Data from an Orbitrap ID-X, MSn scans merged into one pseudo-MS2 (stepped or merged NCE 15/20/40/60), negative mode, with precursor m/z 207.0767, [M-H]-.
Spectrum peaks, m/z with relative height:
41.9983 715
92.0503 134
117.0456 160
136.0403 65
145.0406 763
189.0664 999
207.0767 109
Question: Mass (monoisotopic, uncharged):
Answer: 208.0848
Question: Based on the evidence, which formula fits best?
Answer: C10H12N2O3
Question: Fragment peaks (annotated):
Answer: 189.0664 C10H9N2O2-; 145.0406 C8H5N2O-; 117.0456 C7H5N2-; 92.0503 C6H6N-; 41.9983 CNO-
Question: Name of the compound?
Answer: Anthraniloylalanin
Question: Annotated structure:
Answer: CC(NC(=O)c1ccccc1N)C(=O)O
